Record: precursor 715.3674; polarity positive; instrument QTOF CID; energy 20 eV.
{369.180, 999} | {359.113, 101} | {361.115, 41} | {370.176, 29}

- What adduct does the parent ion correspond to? [2M+Na]+
- Uncharged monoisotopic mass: 346.1893
- Formula: C19H26N2O4
